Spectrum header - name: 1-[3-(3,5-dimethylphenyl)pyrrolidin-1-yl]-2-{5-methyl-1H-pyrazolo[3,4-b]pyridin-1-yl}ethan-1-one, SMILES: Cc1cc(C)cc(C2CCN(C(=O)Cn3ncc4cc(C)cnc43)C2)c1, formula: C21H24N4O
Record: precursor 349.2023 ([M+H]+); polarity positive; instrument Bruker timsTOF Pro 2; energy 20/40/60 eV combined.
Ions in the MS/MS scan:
<peaks>
peak_mz=349.203; I=1.00; label=C21H25N4O+
peak_mz=146.072; I=0.91; label=C8H8N3+
peak_mz=119.061; I=0.11
peak_mz=92.050; I=0.10; label=C6H6N+
peak_mz=159.117; I=0.08; label=C12H15+
peak_mz=188.144; I=0.06; label=C13H18N+
peak_mz=118.063; I=0.04
peak_mz=119.086; I=0.04; label=C9H11+
peak_mz=91.055; I=0.04; label=C7H7+
peak_mz=144.094; I=0.04; label=C11H12+
peak_mz=117.058; I=0.03
peak_mz=176.144; I=0.03; label=C12H18N+
peak_mz=129.070; I=0.02; label=C10H9+
peak_mz=117.045; I=0.02; label=C7H5N2+
</peaks>
